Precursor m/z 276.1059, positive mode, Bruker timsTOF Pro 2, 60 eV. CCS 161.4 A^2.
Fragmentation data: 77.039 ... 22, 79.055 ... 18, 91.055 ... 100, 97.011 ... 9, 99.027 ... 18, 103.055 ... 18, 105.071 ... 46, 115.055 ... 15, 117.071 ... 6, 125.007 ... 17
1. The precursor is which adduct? [M+H]+
2. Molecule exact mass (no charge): 275.0980
3. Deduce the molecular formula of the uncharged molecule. C15H17NO2S
4. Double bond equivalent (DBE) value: 8
5. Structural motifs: amide, alcohol, benzene ring, thiophene
6. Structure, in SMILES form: Cc1cscc1C(=O)NC(CCO)c1ccccc1
7. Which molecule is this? N-(3-hydroxy-1-phenylpropyl)-4-methylthiophene-3-carboxamide
